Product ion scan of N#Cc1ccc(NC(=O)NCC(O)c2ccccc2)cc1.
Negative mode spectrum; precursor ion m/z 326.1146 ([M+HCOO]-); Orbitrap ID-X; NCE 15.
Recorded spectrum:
mass/charge;Abund;Ion
117.0453;100;C7H5N2-
280.1085;41;C16H14N3O2-
162.0555;38;C9H8NO2-
